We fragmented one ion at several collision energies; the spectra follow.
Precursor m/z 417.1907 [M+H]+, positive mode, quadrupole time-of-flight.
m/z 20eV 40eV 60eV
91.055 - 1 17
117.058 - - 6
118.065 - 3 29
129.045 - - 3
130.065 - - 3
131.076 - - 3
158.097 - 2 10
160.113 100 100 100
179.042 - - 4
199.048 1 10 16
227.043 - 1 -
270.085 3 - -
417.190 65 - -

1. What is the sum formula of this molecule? C22H23F3N4O
2. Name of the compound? N-methyl-N-{[2-(pyrrolidin-1-yl)phenyl]methyl}-2-[2-(trifluoromethyl)-1H-1,3-benzodiazol-1-yl]acetamide
3. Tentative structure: CN(Cc1ccccc1N1CCCC1)C(=O)Cn1c(C(F)(F)F)nc2ccccc21
